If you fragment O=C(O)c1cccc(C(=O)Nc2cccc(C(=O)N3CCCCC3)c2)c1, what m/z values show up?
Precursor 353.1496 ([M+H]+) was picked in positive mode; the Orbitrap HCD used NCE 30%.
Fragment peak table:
91.0538:125 117.0695:267 134.0958:25 252.0655:999 268.0605:97 270.0762:232 321.1217:53 335.1387:67 353.1499:47
